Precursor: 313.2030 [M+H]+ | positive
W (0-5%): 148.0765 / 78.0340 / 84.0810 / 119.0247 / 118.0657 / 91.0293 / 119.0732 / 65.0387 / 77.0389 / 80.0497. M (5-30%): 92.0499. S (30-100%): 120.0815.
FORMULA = C18H24N4O
FRAGMENTS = 148.0765 C9H10NO+, 120.0815 C8H10N+, 92.0499 C6H6N+, 84.0810 C5H10N+, 78.0340 C5H4N+
GROUPS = amide, pyridine, piperidine, pyrazole
SMILES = Cc1cnn(C2CCCN(C(=O)CCCc3ccccn3)C2)c1
INSTRUMENT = Bruker timsTOF Pro 2
COLLISION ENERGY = 60 eV
CCS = 174.9
